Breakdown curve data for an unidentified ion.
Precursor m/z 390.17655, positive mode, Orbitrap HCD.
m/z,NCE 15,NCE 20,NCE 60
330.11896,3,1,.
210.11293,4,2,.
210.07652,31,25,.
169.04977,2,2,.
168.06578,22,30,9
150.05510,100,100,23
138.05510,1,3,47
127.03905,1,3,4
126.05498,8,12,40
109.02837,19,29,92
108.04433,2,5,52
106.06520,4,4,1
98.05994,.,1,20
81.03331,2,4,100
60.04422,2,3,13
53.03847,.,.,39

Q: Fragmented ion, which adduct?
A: [M+H]+
Q: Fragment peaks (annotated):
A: 210.07652 C10H12NO4+, 168.06578 C8H10NO3+, 138.05510 C7H8NO2+, 126.05498 C6H8NO2+, 109.02837 C6H5O2+, 108.04433 C6H6NO+, 98.05994 C5H8NO+, 81.03331 C5H5O+
Q: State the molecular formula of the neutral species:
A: C17H27NO9
Q: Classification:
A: Organic oxygen compounds > Organooxygen compounds > Carbohydrates and carbohydrate conjugates
Q: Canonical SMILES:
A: CC(=O)NC1C(OC(C)C)OC(COC(C)=O)C(OC(C)=O)C1OC(C)=O
